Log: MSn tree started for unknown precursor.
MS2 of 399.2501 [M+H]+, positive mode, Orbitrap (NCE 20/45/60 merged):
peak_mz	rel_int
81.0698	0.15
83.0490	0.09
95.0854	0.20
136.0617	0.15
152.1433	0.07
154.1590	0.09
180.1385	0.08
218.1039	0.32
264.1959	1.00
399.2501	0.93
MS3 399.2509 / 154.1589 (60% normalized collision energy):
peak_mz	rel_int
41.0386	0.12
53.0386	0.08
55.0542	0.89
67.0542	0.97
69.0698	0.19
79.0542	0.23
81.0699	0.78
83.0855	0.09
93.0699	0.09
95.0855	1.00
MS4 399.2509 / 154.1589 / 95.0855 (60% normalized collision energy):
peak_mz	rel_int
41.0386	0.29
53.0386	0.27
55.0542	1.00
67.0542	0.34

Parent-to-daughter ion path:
C21H31N6O2+, minus C11H11N5O2 gives C10H20N+, minus C3H9N gives C7H11+
What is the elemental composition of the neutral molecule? C21H30N6O2. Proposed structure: Nc1ncnc2c1ncn2CC1CCC(C(=O)N2CCCC3(CCCCC3)C2)O1.
